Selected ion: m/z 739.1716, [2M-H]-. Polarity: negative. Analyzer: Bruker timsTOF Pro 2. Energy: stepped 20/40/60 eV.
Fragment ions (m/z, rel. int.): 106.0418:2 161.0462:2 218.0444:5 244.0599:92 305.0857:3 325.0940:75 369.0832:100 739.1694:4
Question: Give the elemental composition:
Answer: C15H13F3N4O4
Question: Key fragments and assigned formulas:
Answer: 305.0857 C14H11F2N4O2-
Question: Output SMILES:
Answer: O=C(O)C1Cn2cnnc2CN1C(=O)c1ccc(OCC(F)(F)F)cc1
